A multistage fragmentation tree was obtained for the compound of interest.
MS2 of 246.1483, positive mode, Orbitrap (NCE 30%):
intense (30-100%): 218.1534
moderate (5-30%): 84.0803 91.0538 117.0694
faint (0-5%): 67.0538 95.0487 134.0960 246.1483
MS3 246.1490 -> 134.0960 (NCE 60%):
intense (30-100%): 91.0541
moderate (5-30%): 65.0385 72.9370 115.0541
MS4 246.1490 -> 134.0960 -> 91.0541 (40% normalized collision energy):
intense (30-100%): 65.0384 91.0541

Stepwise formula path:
C15H20NO2+ -(C6H8O2)-> C9H12N+ -(C2H5N)-> C7H7+
adduct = [M+H-H2O]+
formula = C15H21NO3
smiles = c1cccc(CC(CO)NC2(C(=O)O)CCCC2)c1
